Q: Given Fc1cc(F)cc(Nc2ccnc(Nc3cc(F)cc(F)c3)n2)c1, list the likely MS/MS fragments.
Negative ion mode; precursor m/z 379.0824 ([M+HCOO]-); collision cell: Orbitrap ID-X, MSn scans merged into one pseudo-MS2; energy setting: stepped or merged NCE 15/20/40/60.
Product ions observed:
dominant (above 30% of base peak) | 333.0752 [C16H9F4N4-] 153.0261
intermediate (5-30%) | 113.0140
